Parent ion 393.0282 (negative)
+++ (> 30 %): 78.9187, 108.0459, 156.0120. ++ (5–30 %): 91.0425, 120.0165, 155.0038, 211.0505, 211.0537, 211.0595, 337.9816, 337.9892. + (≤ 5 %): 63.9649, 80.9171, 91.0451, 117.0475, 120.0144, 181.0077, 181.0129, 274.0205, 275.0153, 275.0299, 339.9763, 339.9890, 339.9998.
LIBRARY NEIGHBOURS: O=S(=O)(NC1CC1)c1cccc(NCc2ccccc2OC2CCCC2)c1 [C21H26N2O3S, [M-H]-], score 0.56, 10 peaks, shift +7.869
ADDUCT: [M-H]-
FORMULA: C17H19BrN2O2S
FRAGMENTS: 211.0537 C9H11N2O2S-; 156.0120 C6H6NO2S-; 155.0038 C6H5NO2S-; 91.0425 C6H5N-; 78.9187 Br-
GROUPS: aniline nitrogen, sulfonamide, benzene ring, aryl bromide
SMILES: Cc1ccc(CNc2cccc(S(=O)(=O)NC3CC3)c2)cc1Br
INSTRUMENT: Bruker timsTOF Pro 2
COLLISION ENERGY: 40 eV
CCS: 191.2
